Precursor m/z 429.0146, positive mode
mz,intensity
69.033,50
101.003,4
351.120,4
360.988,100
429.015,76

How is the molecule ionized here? [M+H]+. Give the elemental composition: C17H12Cl2F2N4OS. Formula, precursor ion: C17H13Cl2F2N4OS+. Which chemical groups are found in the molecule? amide, benzene ring, pyrazole, thiazole, aryl chloride. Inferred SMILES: n1c(C(F)F)cc(-c2cnc(NC(=O)C3CC3)s2)n1-c1c(Cl)cccc1Cl. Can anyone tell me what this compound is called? BMS-3. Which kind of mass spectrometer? Orbitrap ID-X. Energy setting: NCE 20.
